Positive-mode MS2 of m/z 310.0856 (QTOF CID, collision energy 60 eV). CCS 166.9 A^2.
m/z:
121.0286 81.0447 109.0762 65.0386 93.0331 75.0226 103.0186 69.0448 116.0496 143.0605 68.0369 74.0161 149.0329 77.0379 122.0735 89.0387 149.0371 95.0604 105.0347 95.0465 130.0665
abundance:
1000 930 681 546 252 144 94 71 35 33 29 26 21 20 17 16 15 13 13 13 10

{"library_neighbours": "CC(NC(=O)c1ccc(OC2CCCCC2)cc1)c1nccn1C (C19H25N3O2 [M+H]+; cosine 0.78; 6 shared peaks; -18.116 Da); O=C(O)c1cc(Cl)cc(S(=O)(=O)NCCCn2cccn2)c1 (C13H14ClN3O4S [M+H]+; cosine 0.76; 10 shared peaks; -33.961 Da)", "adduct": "[M+H]+", "formula": "C13H15N3O4S", "fragments": "121.0286 C7H5O2+, 109.0762 C6H9N2+, 81.0447 C4H5N2+", "smiles": "O=C(O)c1cccc(S(=O)(=O)NCCCn2cccn2)c1"}
